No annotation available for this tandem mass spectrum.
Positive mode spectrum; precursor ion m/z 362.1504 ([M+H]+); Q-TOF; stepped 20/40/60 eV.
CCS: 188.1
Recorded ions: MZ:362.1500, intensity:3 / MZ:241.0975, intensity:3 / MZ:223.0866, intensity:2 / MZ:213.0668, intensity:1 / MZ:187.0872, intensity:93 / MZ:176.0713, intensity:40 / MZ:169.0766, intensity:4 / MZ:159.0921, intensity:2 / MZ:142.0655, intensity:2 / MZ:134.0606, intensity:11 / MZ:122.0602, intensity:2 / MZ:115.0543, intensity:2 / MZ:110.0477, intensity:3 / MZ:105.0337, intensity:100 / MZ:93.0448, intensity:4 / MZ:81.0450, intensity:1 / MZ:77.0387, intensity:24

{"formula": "C21H19N3O3", "name": "N-(2-phenoxypyridin-3-yl)-3-(phenylformamido)propanamide", "smiles": "O=C(CCNC(=O)c1ccccc1)Nc1cccnc1Oc1ccccc1"}
